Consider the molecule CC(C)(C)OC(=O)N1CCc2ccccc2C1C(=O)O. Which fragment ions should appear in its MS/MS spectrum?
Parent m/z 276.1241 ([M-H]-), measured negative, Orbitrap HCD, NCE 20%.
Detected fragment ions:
41.998	4	CNO-
57.034	2	C3H5O-
73.065	21	C4H9O-
75.980	6
117.055	5
119.049	10	C8H7O-
128.050	4	C9H6N-
130.065	29	C9H8N-
133.050	3
146.060	100	C9H8NO-
175.063	21	C10H9NO2-
176.071	7	C10H10NO2-
232.133	8	C14H18NO2-
246.112	4	C14H16NO3-
